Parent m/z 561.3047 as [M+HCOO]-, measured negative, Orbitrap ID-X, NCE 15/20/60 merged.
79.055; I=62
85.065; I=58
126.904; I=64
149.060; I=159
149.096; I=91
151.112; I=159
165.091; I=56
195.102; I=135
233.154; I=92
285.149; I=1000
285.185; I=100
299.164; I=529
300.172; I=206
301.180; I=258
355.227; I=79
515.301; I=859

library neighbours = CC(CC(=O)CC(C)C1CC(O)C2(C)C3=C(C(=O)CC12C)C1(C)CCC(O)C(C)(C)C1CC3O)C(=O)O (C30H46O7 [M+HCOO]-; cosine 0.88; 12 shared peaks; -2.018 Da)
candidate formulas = C23H49O10P (+0.3 ppm), C21H40F4N6O4 (+3.4 ppm), C30H44O7 (-4.3 ppm); 78 CHNOPSFCl formulas within 5 ppm
formula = C30H44O7
precursor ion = C31H45O9-
fragments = 515.301 C30H43O7-, 301.180 C19H25O3-, 300.172 C19H24O3-, 299.164 C19H23O3-, 285.149 C18H21O3-
class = Lipids and lipid-like molecules > Prenol lipids > Triterpenoids
np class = Terpenoids / Triterpenoids
groups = carboxylic acid, ketone, alcohol, steroid-type tetracycle
smiles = CC(CC(=O)CC(C)C1CC(O)C2(C)C3=C(C(=O)CC12C)C1(C)CCC(=O)C(C)(C)C1CC3O)C(=O)O
name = Ganoderic acid A
main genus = Ganoderma
